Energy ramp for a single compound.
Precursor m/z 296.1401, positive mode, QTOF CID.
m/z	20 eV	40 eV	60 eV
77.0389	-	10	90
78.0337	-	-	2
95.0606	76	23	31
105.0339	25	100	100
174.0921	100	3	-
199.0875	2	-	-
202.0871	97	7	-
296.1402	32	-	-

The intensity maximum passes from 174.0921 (C11H12NO+) at low energy to 105.0339 (C7H5O+) at high energy.
{"adduct": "[M+H]+", "fragments": "202.0871 C12H12NO2+, 174.0921 C11H12NO+, 105.0339 C7H5O+, 95.0606 C5H7N2+, 77.0389 C6H5+", "formula": "C17H17N3O2", "smiles": "O=C(Nc1ccncc1)C1CCCN1C(=O)c1ccccc1"}
